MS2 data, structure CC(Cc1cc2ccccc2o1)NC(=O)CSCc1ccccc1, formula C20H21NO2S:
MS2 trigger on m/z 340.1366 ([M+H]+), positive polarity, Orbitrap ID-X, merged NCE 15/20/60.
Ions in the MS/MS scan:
44.0494 = 6 <C2H6N+> | 91.0540 = 100 <C7H7+> | 129.0696 = 3 <C10H9+> | 131.0490 = 4 <C9H7O+> | 131.0853 = 43 <C10H11+>
137.0420 = 4 <C8H9S+> | 159.0804 = 55 <C11H11O+> | 165.0368 = 4 <C9H9OS+> | 182.0635 = 40 <C9H12NOS+> | 208.0791 = 9 <C11H14NOS+>
249.1275 = 5 | 340.1362 = 7 <C20H22NO2S+>
